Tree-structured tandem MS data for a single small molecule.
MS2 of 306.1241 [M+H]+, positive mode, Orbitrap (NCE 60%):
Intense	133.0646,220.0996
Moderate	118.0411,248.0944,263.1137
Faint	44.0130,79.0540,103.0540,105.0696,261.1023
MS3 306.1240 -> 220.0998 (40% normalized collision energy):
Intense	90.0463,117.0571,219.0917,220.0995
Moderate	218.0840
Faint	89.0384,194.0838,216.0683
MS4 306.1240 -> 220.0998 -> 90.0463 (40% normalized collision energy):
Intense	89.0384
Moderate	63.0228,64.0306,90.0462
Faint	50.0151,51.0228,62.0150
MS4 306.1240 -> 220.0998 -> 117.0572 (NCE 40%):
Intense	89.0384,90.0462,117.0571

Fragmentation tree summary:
C18H16N3O2+ -(C3H4NO2)-> C15H12N2+ -(C8H6N2)-> C7H6+
- Write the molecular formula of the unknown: C18H15N3O2
- Putative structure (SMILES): COc1ccc(-c2ccnc(-c3ccc(C(N)=O)cc3)n2)cc1
